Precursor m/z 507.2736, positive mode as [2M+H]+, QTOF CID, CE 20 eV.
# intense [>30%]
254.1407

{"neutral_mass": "253.1327", "formula": "C14H15N5"}
